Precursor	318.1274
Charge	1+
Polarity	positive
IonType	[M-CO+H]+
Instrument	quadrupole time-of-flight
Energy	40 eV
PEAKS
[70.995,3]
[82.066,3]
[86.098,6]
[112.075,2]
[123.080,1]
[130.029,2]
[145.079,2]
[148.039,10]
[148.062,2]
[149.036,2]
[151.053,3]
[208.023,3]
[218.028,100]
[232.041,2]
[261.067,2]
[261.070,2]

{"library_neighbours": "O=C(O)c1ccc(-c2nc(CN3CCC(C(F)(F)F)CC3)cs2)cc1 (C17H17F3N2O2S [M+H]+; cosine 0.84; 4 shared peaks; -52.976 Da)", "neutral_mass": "345.1147", "formula": "C17H19N3O3S", "precursor_ion": "C16H20N3O2S+", "fragments": "218.028 C11H8NO2S+, 86.098 C5H12N+", "smiles": "CC1(C)C(=O)NCCN1Cc1csc(-c2cccc(C(=O)O)c2)n1"}
